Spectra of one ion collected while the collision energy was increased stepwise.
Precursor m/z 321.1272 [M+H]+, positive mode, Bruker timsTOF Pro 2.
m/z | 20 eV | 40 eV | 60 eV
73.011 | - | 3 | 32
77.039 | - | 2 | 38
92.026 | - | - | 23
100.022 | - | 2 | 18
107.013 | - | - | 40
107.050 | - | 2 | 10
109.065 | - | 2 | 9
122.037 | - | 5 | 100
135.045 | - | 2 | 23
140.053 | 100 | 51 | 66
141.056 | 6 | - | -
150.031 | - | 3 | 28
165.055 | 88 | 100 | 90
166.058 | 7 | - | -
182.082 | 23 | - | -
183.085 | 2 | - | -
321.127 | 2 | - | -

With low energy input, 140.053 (C7H10NS+) is the prominent product ion; with high energy input, 122.037 (C7H6O2+) is.
- Which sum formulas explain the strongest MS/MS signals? 182.082 C9H12NO3+; 165.055 C9H9O3+; 150.031 C8H6O3+; 140.053 C7H10NS+; 135.045 C8H7O2+; 122.037 C7H6O2+; 107.050 C7H7O+; 100.022 C4H6NS+
- Give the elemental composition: C16H20N2O3S
- Output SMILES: COc1ccc(C(=O)NC(C)(C)c2ncc(C)s2)c(OC)c1
